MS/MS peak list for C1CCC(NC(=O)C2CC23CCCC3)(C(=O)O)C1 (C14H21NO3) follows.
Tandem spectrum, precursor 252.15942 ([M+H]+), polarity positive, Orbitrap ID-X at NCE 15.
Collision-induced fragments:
| m/z | rel. int. |
|---|---|
| 123.08000 | 100 |
| 84.08035 | 29 |
| 252.15921 | 22 |
| 130.08589 | 9 |
| 95.08512 | 5 |
| 55.01757 | 5 |
| 206.15382 | 5 |
| 234.14870 | 2 |
